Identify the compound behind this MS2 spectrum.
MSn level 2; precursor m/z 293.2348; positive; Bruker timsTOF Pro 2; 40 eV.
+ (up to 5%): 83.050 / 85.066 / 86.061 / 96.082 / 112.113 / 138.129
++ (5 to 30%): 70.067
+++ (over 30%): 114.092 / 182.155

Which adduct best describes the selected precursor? [M+H]+
Neutral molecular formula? C16H28N4O
Tentative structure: CCn1c(C)nnc1CN(CC1CCCO1)C1CCCC1
